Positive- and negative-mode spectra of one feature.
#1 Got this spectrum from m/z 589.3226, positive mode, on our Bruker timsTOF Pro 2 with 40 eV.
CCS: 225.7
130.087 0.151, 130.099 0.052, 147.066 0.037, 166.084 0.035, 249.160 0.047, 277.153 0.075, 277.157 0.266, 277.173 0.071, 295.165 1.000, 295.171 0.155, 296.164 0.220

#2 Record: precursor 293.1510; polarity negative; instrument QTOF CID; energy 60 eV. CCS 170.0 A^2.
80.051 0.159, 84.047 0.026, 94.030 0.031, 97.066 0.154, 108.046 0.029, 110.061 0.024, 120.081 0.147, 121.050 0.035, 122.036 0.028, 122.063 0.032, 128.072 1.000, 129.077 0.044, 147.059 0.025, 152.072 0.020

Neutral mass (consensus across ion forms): 294.1577 from 589.3226 as [2M+H]+; 294.1583 from 293.1510 as [M-H]-
{"formula": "C15H22N2O4", "fragments": "from the [M-H]- precursor, 128.072 C6H10NO2-; 120.081 C8H10N-; 97.066 C6H9O-; 94.030 C5H4NO-; 80.051 C5H6N-", "smiles": "C1CC(C(=O)O)CN(C(=O)CC(C)c2c(C)noc2C)C1"}
